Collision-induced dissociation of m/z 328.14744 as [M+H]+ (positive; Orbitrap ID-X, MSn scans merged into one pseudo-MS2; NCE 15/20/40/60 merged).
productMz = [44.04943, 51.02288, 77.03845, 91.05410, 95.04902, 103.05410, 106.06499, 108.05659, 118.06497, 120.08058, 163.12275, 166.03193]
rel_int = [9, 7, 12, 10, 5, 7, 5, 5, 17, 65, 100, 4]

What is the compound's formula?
C18H21N3OS
Putative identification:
N-(4-methoxyphenyl)-4-phenylpiperazine-1-carbothioamide
Translate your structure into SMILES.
COc1ccc(NC(=S)N2CCN(c3ccccc3)CC2)cc1
